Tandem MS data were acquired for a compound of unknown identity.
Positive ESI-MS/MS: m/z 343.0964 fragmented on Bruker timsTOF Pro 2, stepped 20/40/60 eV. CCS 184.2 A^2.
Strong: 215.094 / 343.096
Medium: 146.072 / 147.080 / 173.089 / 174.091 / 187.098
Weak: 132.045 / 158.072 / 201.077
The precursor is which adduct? [M+H]+
Monoisotopic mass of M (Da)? 342.0884
Precursor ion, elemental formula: C17H16ClN4O2+
Main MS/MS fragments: 215.094 C11H11N4O+, 187.098 C10H11N4+, 146.072 C8H8N3+
Which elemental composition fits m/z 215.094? C11H11N4O+
Name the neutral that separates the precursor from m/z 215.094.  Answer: C6H5ClO
Chemical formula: C17H15ClN4O2
Rings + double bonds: 12
Detected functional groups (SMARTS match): amide, benzene ring, aryl chloride
SMILES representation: Cn1cnnc1-c1cccc(NC(=O)COc2ccccc2Cl)c1
